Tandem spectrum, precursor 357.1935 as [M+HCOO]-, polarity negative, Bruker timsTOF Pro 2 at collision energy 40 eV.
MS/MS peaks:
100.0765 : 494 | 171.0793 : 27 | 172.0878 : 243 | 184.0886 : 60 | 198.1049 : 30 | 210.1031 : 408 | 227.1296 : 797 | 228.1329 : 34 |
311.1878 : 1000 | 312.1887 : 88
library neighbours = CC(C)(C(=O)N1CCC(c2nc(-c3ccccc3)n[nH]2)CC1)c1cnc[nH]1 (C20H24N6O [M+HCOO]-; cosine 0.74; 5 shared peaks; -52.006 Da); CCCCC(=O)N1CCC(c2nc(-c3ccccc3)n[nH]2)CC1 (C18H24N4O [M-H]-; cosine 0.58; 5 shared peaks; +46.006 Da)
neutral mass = 312.1950
candidate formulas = C18H24N4O (+0.9 ppm), C14H29FO6 (+1.5 ppm), C8H22F2N10O (+2.2 ppm), C17H28O5 (+5.2 ppm), C11H29N4O4P (+8.5 ppm); 21 CHNOPSFCl formulas within 10 ppm
formula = C18H24N4O
smiles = CC(C)CC(=O)NC1CCc2nnc(Cc3ccccc3)n2C1
